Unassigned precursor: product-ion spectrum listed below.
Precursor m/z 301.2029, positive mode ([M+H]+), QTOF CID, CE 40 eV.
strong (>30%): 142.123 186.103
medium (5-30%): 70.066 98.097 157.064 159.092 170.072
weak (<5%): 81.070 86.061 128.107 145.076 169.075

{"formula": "C17H24N4O", "groups": "tertiary amine, aniline nitrogen, benzene ring, morpholine, pyrimidine", "smiles": "Cc1cccc2ncnc(NCCN3CCOC(C)(C)C3)c12", "name": "N-[2-(2,2-dimethylmorpholin-4-yl)ethyl]-5-methylquinazolin-4-amine"}
